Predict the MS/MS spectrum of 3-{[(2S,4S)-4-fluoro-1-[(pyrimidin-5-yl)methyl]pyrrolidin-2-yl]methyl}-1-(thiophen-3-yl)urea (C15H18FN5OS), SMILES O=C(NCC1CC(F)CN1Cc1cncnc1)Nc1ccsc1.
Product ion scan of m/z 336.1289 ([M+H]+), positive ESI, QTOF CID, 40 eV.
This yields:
intense [> 30 %]: 93.0453,194.1091 [C10H13FN3+]. moderate [5–30 %]: 66.0346,80.0502,95.0610,100.0220 [C4H6NS+],117.0829 [C5H10FN2+],126.0013 [C5H4NOS+],143.0619 [C6H8FN2O+],237.1151 [C11H14FN4O+]. faint [≤ 5 %]: 102.0719 [C5H9FN+],174.1027 [C10H12N3+].
Collision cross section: 176.4
